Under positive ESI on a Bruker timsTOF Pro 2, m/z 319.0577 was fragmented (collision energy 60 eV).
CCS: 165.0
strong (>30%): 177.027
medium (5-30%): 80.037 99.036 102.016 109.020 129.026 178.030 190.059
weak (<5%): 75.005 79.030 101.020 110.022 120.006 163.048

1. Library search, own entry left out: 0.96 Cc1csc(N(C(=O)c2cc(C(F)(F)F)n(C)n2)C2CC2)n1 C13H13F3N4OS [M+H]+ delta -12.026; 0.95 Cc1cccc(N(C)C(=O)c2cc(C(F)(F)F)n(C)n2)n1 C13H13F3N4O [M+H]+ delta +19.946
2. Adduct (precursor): [M+H]+
3. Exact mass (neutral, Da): 318.0495
4. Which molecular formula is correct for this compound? C12H10ClF3N4O
5. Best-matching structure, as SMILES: Cn1nc(C(=O)N(C)c2ccc(Cl)cn2)cc1C(F)(F)F
6. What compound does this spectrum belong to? N-(5-chloropyridin-2-yl)-N,1-dimethyl-5-(trifluoromethyl)-1H-pyrazole-3-carboxamide
